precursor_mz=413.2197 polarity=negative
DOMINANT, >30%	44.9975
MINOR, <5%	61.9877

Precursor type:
[M+HCOO]-
Anyone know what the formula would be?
C21H28N4O2
Give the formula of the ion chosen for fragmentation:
C22H29N4O4-
Moieties:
amide, methoxy, benzene ring, pyrimidine
State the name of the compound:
2-(DIETHYLAMINO)-N-[(3-METHOXYPHENYL)METHYL]-5,6,7,8-TETRAHYDROQUINAZOLINE-6-CARBOXAMIDE
Give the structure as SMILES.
CCN(CC)c1ncc2c(n1)CCC(C(=O)NCc1cccc(OC)c1)C2
Instrument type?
Orbitrap ID-X
Energy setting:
NCE 60%
